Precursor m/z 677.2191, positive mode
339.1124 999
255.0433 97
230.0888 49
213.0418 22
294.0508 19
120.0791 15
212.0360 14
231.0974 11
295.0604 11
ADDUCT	[2M+H]+
FORMULA	C14H18N4O4S
FRAGMENTS	339.1124 C14H19N4O4S+
SMILES	CCCc1nnc(NS(=O)(=O)c2ccc(C(=O)N(C)C)cc2)o1
INSTRUMENT	Bruker timsTOF Pro 2
COLLISION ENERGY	40 eV
CCS	258.1
